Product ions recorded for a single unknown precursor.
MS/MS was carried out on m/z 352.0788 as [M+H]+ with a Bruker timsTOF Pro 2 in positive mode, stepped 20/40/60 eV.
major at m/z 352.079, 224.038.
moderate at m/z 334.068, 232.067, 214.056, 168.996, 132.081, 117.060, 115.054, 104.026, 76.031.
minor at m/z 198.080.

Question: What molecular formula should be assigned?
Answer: C15H17N3O3S2
Question: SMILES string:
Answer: Cc1nc(NC(=O)c2cccc(S(=O)(=O)NC3CC3)c2)sc1C
